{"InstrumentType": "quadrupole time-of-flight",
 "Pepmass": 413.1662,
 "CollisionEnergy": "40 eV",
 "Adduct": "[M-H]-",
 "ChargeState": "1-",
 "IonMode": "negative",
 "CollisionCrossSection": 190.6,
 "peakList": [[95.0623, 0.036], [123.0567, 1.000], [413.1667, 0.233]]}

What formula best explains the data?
C21H26N4O3S
Elemental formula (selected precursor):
C21H25N4O3S-
Determine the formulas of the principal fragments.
123.0567 C6H7N2O-; 95.0623 C5H7N2-
Structure, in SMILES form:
CSc1ccccc1C(=O)N1CCCC(CNC(=O)c2c(C)c(C)n[nH]c2=O)C1
